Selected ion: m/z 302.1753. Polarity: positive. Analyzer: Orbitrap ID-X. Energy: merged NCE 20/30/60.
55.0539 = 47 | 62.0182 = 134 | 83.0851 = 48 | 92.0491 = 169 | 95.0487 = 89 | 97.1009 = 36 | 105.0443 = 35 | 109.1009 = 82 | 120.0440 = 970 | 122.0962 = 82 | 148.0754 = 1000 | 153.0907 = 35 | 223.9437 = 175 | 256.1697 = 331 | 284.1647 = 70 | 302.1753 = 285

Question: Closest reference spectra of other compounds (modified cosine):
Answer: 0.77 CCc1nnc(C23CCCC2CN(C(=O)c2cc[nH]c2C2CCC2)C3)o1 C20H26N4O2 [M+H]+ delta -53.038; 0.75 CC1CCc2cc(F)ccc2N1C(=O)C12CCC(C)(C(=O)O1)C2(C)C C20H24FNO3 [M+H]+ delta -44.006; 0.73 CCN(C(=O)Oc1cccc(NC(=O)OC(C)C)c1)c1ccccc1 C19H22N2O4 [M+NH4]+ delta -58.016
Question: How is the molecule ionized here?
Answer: [M+H]+
Question: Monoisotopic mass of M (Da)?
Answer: 301.1678
Question: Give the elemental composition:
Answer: C18H23NO3
Question: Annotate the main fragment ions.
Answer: 256.1697 C17H22NO+, 148.0754 C9H10NO+, 120.0440 C7H6NO+, 95.0487 C6H7O+, 92.0491 C6H6N+
Question: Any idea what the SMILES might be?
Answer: CCN(C(=O)C12CCC(C)(C(=O)O1)C2(C)C)c1ccccc1
